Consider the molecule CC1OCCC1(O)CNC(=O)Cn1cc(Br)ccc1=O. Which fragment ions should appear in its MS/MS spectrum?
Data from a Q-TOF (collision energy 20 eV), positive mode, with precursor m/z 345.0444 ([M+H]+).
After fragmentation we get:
97.0652;10% = C6H9O+, 185.9551;9% = C6H5BrNO+, 213.9503;100% = C7H5BrNO2+
